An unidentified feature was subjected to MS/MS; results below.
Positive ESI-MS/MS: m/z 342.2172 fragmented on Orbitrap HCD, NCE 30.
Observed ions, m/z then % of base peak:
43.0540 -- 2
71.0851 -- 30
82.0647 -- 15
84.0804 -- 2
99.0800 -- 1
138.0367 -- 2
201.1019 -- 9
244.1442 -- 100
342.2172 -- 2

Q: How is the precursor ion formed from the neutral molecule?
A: [M+H]+
Q: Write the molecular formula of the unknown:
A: C20H27N3O2
Q: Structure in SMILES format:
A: CCC(CC)C(=O)N1CCC(Cc2nnc(-c3ccccc3)o2)CC1
